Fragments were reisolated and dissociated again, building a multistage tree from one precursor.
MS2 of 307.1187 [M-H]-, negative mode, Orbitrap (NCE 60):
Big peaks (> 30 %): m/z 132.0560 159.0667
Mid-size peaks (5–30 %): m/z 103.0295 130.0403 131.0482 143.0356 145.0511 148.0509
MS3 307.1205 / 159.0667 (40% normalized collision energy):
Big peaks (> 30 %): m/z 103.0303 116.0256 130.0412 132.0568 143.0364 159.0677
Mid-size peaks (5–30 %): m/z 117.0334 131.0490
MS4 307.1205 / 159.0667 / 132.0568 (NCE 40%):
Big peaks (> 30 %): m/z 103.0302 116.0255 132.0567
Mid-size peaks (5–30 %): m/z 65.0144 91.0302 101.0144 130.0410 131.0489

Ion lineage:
C17H15N4O2-, minus C9H8O2 gives C8H7N4-, minus CHN gives C7H6N3-
Formula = C17H16N4O2
Smiles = OC(CNc1ncnc2ncccc12)c1ccc2c(c1)CCO2
